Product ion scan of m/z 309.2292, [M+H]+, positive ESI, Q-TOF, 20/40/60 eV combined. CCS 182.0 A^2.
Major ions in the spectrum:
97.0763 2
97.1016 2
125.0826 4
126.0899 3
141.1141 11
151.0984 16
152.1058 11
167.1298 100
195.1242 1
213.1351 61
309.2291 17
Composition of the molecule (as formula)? C16H28N4O2. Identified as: 2-(cycloheptyloxy)-N-[1-methyl-3-(propan-2-yl)-1H-1,2,4-triazol-5-yl]propanamide. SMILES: CC(OC1CCCCCC1)C(=O)Nc1nc(C(C)C)nn1C.
